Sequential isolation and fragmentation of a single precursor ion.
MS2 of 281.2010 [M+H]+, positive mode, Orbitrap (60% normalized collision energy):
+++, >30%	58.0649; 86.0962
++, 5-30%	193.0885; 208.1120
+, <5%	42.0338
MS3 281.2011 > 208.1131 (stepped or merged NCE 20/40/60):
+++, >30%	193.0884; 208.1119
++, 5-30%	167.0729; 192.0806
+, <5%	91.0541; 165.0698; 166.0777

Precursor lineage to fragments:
C19H25N2+ -(C4H11N)-> C15H14N+
formula	C19H24N2
name	imipramine
smiles	CN(C)CCCN1c2ccccc2CCc2ccccc21
